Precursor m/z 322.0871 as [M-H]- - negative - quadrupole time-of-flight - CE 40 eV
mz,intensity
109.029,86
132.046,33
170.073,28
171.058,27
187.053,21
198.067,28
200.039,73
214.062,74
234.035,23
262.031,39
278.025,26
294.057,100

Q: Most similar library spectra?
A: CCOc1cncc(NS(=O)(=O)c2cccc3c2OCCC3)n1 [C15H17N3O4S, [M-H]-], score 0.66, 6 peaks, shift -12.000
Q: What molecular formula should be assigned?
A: C14H17N3O4S
Q: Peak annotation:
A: 294.057 C12H12N3O4S-, 278.025 C11H8N3O4S-, 262.031 C11H8N3O3S-, 234.035 C10H8N3O2S-, 200.039 C8H10NO3S-
Q: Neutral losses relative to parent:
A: C2H4 (ethylene) to 294.057
Q: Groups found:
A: methoxy, sulfonamide, benzene ring
Q: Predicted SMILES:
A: CCOc1cncc(NS(=O)(=O)c2cc(C)ccc2OC)n1
